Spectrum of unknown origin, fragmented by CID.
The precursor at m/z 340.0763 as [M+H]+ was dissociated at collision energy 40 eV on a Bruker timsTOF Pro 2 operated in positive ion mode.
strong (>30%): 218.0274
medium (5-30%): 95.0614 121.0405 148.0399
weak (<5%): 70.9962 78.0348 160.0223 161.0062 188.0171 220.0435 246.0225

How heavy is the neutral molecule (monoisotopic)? 339.0678. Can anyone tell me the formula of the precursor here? C17H14N3O3S+. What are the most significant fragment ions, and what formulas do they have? 218.0274 C11H8NO2S+; 121.0405 C6H5N2O+; 95.0614 C5H7N2+. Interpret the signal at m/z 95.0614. C5H7N2+. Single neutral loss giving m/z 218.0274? C6H6N2O. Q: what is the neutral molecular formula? C17H13N3O3S. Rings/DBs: 13. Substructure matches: amide; benzene ring; pyridine; thiazole. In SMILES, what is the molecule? s1cc(CC(=O)Nc2cccnc2)nc1-c1ccc2c(c1)OCO2.
